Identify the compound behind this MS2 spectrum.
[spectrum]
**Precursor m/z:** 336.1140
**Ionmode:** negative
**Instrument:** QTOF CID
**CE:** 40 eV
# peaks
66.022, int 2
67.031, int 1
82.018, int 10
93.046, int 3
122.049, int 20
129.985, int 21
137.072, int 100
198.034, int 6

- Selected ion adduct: [M-H]-
- Which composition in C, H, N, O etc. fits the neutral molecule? C14H19N5O3S
- Structure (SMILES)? CN(C)c1ncccc1OC1CCN(S(=O)(=O)c2c[nH]cn2)C1
- Name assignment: 3-{[1-(1H-imidazole-4-sulfonyl)pyrrolidin-3-yl]oxy}-N,N-dimethylpyridin-2-amine
